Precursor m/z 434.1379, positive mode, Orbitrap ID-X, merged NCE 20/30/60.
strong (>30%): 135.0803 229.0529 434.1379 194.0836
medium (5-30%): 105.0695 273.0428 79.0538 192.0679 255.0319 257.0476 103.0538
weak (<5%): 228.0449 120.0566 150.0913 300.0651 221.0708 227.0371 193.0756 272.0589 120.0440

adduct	[M+H]+
neutral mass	433.1306
formula	C23H20ClN5O2
rdbe	16
groups	amide; methoxy; benzene ring; pyridine; aryl chloride
smiles	COc1ccc(C(C)NC(=O)c2nnn(-c3ccc(Cl)cc3)c2-c2cccnc2)cc1
